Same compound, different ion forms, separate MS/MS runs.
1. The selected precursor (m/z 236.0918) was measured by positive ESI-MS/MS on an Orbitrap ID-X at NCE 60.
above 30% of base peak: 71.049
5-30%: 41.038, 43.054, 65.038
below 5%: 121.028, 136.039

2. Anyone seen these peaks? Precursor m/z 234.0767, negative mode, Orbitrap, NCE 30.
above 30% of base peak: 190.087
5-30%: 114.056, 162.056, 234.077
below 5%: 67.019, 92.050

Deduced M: 235.0845 from 236.0918 as [M+H]+, 235.0840 from 234.0767 as [M-H]-.
Q: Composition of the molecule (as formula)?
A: C12H13NO4
Q: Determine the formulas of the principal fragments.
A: from the [M+H]+ precursor, 71.049 C4H7O+, 65.038 C5H5+, 43.054 C3H7+, 41.038 C3H5+
Q: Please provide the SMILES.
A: O=C(O)c1cccc(NC(=O)C2CCCO2)c1
